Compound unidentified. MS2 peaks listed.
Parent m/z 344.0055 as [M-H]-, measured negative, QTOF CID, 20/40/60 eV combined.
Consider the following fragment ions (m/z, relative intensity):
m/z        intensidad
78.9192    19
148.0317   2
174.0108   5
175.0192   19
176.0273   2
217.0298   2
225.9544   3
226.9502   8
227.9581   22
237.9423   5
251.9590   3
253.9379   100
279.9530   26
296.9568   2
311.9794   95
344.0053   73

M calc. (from [M-H]-): 344.0055 + 1.0073 = 345.0128 Da
Allowing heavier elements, C12H13BrFN3O3 fits at +1.0 ppm (RDBE 7).
Interpreting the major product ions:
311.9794 C11H8BrFN3O2-, loss of methanol (CH4O)
279.9530 C10H4BrFN3O-, loss of C2H8O2
253.9379 C8H2BrFN3O-, loss of C4H10O2
237.9423 C8H2BrFN3-, loss of C4H10O3
227.9581 C7H4BrFN3-, loss of C5H8O3
174.0108 C8HFN3O-, loss of C4H11BrO2
78.9192 Br-, loss of C12H12FN3O3; bromide
Assign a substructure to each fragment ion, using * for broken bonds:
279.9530 *CC(*)C(=O)Nc1nc2cc(Br)c(F)cc2[nH]1
253.9379 *C(=O)Nc1nc2cc(Br)c(F)cc2[nH]1
227.9581 *Nc1nc2cc(Br)c(F)cc2[nH]1
174.0108 *C(=O)Nc1nc2cc(*)c(F)cc2[nH]1
Taken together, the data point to COCC(OC)C(=O)Nc1nc2cc(Br)c(F)cc2[nH]1 (C12H13BrFN3O3).
